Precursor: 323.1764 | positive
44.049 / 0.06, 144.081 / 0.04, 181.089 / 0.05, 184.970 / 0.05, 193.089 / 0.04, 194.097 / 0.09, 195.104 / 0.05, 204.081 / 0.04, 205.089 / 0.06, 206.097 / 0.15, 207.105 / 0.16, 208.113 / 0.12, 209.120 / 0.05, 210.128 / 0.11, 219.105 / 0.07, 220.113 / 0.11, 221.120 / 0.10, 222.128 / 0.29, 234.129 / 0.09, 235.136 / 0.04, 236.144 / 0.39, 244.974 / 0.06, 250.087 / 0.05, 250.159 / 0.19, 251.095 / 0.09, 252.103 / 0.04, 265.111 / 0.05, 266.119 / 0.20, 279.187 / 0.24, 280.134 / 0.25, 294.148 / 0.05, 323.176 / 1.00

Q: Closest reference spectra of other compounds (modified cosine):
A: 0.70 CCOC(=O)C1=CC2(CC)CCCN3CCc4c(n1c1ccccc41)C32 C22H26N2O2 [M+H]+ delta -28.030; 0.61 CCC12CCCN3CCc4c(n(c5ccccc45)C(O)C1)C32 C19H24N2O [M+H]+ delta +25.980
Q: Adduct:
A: [M+H]+
Q: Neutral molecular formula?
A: C20H22N2O2
Q: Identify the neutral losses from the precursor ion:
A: CO2 (carbon dioxide) to 279.187
Q: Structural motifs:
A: carboxylic acid; tertiary amine; benzene ring; indole; piperidine
Q: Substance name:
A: Apovincaminic acid
Q: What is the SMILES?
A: CCC12C=C(C(=O)O)n3c4c(c5ccccc53)CCN(CCC1)C42
Q: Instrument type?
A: Orbitrap ID-X
Q: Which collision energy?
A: merged NCE 20/45/60
